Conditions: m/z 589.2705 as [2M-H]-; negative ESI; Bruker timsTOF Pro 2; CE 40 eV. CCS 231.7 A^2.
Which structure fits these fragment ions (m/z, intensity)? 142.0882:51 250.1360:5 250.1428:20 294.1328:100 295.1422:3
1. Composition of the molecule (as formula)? C13H20F3NO3
2. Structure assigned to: rac-(2R,3R)-2-methyl-1-(4,4,4-trifluoro-3,3-dimethylbutanoyl)piperidine-3-carboxylic acid
3. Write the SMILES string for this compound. CC1C(C(=O)O)CCCN1C(=O)CC(C)(C)C(F)(F)F
